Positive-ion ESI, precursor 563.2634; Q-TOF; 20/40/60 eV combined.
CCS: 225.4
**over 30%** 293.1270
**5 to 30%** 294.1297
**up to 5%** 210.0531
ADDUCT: [2M+Na]+
NEUTRAL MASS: 270.1368
FORMULA: C16H18N2O2
FRAGMENTS: 293.1270 C16H18N2NaO2+
SMILES: Cc1ccc2cccc(C(=O)N3CCCC3CO)c2n1
